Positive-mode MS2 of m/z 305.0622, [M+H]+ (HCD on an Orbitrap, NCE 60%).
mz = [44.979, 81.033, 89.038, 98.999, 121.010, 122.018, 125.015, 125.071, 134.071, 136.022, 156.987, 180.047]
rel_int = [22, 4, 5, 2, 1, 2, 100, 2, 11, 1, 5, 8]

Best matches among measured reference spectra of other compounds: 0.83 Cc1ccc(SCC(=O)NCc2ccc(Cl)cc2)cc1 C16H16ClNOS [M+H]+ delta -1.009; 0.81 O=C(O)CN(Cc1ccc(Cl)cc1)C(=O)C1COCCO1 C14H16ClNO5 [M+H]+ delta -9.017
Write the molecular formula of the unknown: C14H13ClN4S
Annotated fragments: 180.047 C7H8N4S+; 156.987 C7H6ClS+; 125.015 C7H6Cl+; 89.038 C7H5+; 44.979 CHS+
SMILES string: Cc1cc(C)n2c(SCc3ccccc3Cl)nnc2n1
